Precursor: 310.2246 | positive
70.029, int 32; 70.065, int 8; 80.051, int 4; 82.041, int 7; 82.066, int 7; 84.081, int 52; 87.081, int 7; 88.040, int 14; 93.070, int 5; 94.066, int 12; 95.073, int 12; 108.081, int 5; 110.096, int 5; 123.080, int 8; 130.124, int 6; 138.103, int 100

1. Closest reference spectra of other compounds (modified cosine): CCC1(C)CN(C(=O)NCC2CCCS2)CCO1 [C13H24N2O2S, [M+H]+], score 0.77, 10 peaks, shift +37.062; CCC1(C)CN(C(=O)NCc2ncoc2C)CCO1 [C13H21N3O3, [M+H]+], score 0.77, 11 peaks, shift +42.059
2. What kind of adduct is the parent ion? [M+H]+
3. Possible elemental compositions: C12H28FN5O3 (-1.0 ppm), C15H27N5O2 (+2.7 ppm), C10H28ClN9 (+5.5 ppm), C14H31NO6 (+7.1 ppm); 8 CHNOPSFCl formulas within 10 ppm
4. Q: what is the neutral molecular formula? C15H27N5O2
5. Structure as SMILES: CCC1(C)CN(C(=O)NCc2n[nH]c(C(C)(C)C)n2)CCO1
6. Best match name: N-[(5-tert-butyl-1H-1,2,4-triazol-3-yl)methyl]-2-ethyl-2-methylmorpholine-4-carboxamide
7. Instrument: Bruker timsTOF Pro 2
8. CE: 60 eV
